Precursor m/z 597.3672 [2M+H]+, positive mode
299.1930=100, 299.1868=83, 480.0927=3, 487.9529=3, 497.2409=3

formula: C17H22N4O
fragments: 299.1868 C17H23N4O+
instrument: Bruker timsTOF Pro 2
collision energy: 20 eV
ccs: 230.1
